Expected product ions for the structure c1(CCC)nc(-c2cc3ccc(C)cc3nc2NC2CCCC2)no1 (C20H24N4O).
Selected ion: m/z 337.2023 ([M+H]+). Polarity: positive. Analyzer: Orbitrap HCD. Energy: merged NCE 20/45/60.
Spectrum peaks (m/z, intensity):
INTENSE (> 30 %): 337.202 [C20H25N4O+],199.098 [C11H11N4+]
MODERATE (5–30 %): 269.140 [C15H17N4O+],171.092 [C11H11N2+]
FAINT (≤ 5 %): 251.129 [C15H15N4+],184.075,182.071 [C11H8N3+],71.049,69.070 [C5H9+],43.054 [C3H7+],41.039 [C3H5+]
